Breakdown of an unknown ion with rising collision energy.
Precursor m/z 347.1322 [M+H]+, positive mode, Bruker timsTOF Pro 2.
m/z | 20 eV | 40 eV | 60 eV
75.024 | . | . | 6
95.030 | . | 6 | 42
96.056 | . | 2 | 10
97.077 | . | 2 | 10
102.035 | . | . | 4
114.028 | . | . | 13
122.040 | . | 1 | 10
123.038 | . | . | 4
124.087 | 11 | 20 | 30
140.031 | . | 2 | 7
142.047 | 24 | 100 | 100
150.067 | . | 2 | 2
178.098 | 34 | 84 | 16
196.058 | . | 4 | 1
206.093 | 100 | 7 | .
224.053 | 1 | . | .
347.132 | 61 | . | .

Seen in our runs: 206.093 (C10H12N3O2+) tops the low-energy scan, 142.047 (C7H6F2N+) tops the high-energy scan.
{"fragments": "206.093 C10H12N3O2+; 142.047 C7H6F2N+; 124.087 C6H10N3+; 122.040 C7H5FN+; 97.077 C5H9N2+; 95.030 C6H4F+", "formula": "C17H16F2N4O2", "smiles": "O=C1CC(C(=O)N2CCCc3n[nH]cc32)CN1c1ccc(F)cc1F"}
